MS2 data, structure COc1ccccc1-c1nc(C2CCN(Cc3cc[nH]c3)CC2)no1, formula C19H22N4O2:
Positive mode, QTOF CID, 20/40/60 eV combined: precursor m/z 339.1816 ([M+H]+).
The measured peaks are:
mass | 260.140 | 135.045 | 80.050 | 77.039 | 339.182 | 127.087 | 92.026
Abund | 999 | 716 | 377 | 94 | 61 | 37 | 23
ann | C14H18N3O2+ | - | C5H6N+ | C6H5+ | C19H23N4O2+ | - | -
Collision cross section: 179.2
